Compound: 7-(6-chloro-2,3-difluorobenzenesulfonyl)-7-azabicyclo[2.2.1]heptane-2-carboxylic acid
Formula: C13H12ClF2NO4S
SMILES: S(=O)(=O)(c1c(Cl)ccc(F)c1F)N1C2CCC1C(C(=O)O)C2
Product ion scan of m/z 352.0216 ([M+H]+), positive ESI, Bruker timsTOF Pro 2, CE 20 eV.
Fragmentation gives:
334.011 (1000) C13H11ClF2NO3S+
123.069 (603)
306.016 (286) C12H11ClF2NO2S+
270.049 (286)
138.056 (161)
210.943 (101) C6H2ClF2O2S+
81.071 (49) C6H9+
226.025 (45)
110.061 (43)
227.966 (37)
227.045 (36)
234.072 (33)
79.055 (30) C6H7+
94.064 (26) C6H8N+
122.062 (25)
CCS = 162.0
